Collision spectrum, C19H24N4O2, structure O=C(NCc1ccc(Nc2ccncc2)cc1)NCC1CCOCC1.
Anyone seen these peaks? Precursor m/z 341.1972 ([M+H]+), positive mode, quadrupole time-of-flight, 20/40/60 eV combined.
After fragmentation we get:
79.0419:3[C5H5N+] 106.0653:7[C7H8N+] 132.0447:2[C8H6NO+] 170.0841:3[C11H10N2+] 171.0912:3[C11H11N2+] 183.0921:18[C12H11N2+] 184.0998:43[C12H12N2+] 200.1186:17[C12H14N3+] 226.0981:100[C13H12N3O+] 341.1979:89[C19H25N4O2+]
